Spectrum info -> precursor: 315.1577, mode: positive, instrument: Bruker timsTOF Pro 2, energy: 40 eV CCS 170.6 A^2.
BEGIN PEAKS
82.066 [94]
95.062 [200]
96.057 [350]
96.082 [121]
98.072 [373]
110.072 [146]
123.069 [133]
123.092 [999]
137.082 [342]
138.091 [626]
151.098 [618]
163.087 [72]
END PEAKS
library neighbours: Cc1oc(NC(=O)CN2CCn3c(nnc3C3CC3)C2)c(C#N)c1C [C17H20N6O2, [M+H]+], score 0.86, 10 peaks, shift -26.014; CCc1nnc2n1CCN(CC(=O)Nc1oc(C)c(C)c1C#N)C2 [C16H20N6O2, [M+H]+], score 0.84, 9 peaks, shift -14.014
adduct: [M+H]+
formula: C15H18N6O2
smiles: N(C(=O)CN1CCn2c(C)nnc2C1)c1oc(C)c(C)c1C#N
name: N-(3-cyano-4,5-dimethylfuran-2-yl)-2-{3-methyl-5H,6H,7H,8H-[1,2,4]triazolo[4,3-a]pyrazin-7-yl}acetamide
